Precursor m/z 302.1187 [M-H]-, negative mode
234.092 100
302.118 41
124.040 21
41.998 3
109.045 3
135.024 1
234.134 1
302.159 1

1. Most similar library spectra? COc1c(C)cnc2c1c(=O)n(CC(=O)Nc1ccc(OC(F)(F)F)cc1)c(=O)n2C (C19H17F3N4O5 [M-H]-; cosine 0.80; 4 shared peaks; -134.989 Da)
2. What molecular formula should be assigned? C17H18FNO3
3. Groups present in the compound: amide; alcohol; benzene ring; furan; aryl fluoride
4. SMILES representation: c1cc(F)ccc1CC(=O)NCC(O)(c1ccco1)C1CC1
5. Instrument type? Orbitrap ID-X
6. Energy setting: 20% (normalized)
